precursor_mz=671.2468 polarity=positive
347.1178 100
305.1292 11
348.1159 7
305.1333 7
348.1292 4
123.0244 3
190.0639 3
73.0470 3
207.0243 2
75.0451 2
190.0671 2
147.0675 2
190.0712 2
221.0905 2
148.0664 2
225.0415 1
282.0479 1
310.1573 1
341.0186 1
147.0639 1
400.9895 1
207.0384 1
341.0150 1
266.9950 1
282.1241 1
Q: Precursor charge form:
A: [2M+Na]+
Q: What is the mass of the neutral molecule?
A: 324.1285
Q: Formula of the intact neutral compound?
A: C16H18F2N2O3
Q: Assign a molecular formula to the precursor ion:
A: C32H36F4N4NaO6+
Q: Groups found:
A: amide; benzene ring; morpholine; pyrrolidine; aryl fluoride
Q: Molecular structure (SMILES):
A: O=C(C1CC(F)CN1C(=O)c1ccccc1F)N1CCOCC1
Q: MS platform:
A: Bruker timsTOF Pro 2
Q: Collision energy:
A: 60 eV
Q: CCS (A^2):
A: 242.4
